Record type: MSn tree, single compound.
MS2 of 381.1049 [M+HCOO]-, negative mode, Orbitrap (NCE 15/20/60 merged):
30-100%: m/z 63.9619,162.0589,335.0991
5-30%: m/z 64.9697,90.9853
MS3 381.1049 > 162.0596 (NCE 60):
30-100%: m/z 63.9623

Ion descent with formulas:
C13H19F2N4O5S- -(C7H7F2N3O3)-> C6H12NO2S-
From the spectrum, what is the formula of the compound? C12H18F2N4O3S. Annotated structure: CC1CCN(C(=O)Nc2cnn(CC(F)F)c2)CCS1(=O)=O. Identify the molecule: N-[1-(2,2-difluoroethyl)-1H-pyrazol-4-yl]-7-methyl-1,1-dioxo-1lambda6,4-thiazepane-4-carboxamide.
